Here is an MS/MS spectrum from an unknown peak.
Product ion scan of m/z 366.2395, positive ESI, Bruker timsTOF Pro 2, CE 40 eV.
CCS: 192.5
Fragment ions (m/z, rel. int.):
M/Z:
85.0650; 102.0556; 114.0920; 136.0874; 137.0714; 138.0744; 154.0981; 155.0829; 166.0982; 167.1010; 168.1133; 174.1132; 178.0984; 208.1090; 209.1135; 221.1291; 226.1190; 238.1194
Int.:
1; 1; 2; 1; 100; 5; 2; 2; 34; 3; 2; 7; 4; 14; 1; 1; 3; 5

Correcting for [M+H]+, the parent compound comes out at 366.2395 - 1.0073 = 365.2322 Da.
Taking C19H31N3O4 from the 27 candidates at 10 ppm (+2.1 ppm error, RDBE 6).
MS2 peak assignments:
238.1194 C11H16N3O3+, loss of C8H16O
208.1090 C10H14N3O2+, loss of C9H18O2
178.0984 C9H12N3O+, loss of C10H20O3
174.1132 C8H16NO3+, loss of C11H16N2O
137.0714 C7H9N2O+, loss of C12H23NO3
Fragment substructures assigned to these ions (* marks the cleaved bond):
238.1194 *c1cc(C(=O)N(*)CCC(=O)O)nn1C(C)(C)C
174.1132 *N(CCC(=O)O)C1CCOCC1
137.0714 *C(=O)c1cc(C(C)C)n(*)n1
Correct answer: CC(C)c1cc(C(=O)N(CCC(=O)O)C2CCOCC2)nn1C(C)(C)C with formula C19H31N3O4
